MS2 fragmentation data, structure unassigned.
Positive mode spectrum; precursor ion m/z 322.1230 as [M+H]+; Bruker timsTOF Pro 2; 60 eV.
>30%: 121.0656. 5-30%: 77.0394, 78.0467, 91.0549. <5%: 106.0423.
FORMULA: C15H19N3O3S
SMILES: c1(S(=O)(=O)NCc2ccc(OC)cc2)cn2c(n1)CCCC2
